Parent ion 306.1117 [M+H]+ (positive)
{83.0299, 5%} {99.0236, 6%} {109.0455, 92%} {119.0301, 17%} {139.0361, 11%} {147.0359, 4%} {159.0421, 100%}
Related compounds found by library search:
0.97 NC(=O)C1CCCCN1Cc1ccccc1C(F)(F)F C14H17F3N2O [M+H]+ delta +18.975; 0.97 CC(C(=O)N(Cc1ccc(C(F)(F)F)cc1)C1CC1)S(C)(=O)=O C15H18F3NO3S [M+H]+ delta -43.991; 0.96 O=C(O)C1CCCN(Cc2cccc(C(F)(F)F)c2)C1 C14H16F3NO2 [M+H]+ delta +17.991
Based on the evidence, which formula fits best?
C14H15F4NO2
Functional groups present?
carboxylic acid; tertiary amine; benzene ring; pyrrolidine; trifluoromethyl
Structure, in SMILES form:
O=C(O)C1(CF)CCN(Cc2cccc(C(F)(F)F)c2)C1
Title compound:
3-(fluoromethyl)-1-{[3-(trifluoromethyl)phenyl]methyl}pyrrolidine-3-carboxylic acid
Instrument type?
Bruker timsTOF Pro 2
Collision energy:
60 eV
CCS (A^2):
165.8
